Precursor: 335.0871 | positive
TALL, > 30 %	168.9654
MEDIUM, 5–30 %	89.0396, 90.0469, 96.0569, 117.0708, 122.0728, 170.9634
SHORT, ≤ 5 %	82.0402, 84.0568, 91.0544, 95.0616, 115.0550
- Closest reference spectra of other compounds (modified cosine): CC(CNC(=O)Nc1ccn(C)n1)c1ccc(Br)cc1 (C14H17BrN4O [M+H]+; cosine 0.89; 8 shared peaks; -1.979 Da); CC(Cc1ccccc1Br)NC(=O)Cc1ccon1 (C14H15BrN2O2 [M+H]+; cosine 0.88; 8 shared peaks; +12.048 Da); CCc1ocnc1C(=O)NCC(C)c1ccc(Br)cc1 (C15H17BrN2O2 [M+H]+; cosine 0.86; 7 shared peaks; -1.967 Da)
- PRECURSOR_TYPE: [M+H]+
- Neutral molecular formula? C15H19BrN4
- Parent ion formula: C15H20BrN4+
- Index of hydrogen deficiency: 8
- Predicted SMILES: CC(Cc1ccc(Br)cc1)NC1CCc2ncnn2C1
- MS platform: Bruker timsTOF Pro 2
- Energy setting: 60 eV
- CCS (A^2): 161.3
